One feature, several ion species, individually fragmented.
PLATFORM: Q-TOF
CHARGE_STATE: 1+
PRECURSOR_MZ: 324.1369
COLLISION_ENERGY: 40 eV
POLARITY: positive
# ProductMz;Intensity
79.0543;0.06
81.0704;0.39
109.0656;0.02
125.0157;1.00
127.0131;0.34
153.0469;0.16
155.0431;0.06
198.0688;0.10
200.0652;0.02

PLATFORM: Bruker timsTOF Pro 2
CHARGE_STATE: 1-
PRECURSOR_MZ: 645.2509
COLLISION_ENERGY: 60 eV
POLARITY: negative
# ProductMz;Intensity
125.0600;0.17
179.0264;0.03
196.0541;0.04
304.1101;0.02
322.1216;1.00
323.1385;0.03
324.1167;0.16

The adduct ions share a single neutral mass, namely 323.1296 from 324.1369 as [M+H]+, 323.1291 from 645.2509 as [2M-H]-.
Candidate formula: C17H22ClNO3
Major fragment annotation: from the [2M-H]- precursor, 322.1216 C17H21ClNO3-, 196.0541 C10H11ClNO-, 125.0600 C7H9O2-
In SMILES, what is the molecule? CC(Cc1ccccc1Cl)C(=O)NC1CCC(C(=O)O)CC1
